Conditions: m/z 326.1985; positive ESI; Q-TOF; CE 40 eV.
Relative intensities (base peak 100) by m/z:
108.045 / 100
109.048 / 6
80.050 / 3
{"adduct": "[M+H]+", "candidate_formulas": "C15H24FN5O2 (-0.6 ppm), C18H23N5O (+3.0 ppm), C15H29F2NO2S (+7.7 ppm); 20 CHNOPSFCl formulas within 10 ppm", "formula": "C18H23N5O", "precursor_ion": "C18H24N5O+", "smiles": "Cn1ccc(C(=O)N2CC(c3nc(C4CC4)n[nH]3)C(C3CC3)C2)c1", "name": "3-cyclopropyl-5-[(3R,4R)-4-cyclopropyl-1-(1-methyl-1H-pyrrole-3-carbonyl)pyrrolidin-3-yl]-1H-1,2,4-triazole"}
